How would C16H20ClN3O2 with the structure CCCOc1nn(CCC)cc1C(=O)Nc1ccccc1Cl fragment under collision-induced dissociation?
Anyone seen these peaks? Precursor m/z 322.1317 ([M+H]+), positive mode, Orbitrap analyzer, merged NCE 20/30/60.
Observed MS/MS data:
43.054:31[C3H7+] 85.039:33 111.019:999 128.025:35 142.017:61 153.066:935[C7H9N2O2+] 168.032:52 195.113:544[C10H15N2O2+] 196.064:142 280.085:415[C13H15ClN3O2+] 322.131:672[C16H21ClN3O2+]
